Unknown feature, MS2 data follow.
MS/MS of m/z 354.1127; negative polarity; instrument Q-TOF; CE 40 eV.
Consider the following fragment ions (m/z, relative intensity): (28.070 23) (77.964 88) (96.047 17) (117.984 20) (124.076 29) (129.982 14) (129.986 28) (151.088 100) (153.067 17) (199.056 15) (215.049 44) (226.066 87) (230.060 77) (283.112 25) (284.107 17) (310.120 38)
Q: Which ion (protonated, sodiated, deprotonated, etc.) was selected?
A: [M-H]-
Q: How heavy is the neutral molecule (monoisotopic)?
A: 355.1202
Q: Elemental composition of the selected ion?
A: C15H20N3O5S-
Q: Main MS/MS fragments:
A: 310.120 C14H20N3O3S-, 284.107 C12H18N3O3S-, 230.060 C8H12N3O3S-, 226.066 C9H12N3O2S-, 215.049 C8H11N2O3S-, 151.088 C8H11N2O-, 124.076 C7H10NO-, 77.964 NO2S-
Q: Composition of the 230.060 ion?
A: C8H12N3O3S-
Q: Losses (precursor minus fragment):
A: CO2 (carbon dioxide) to 310.120
Q: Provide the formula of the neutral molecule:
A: C15H21N3O5S
Q: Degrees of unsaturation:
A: 7
Q: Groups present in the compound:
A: carboxylic acid; sulfonamide; pyrrolidine; pyrazole
Q: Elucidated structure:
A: CC1C2CN(S(=O)(=O)c3cnn(C4CCOCC4)c3)C1(C(=O)O)C2
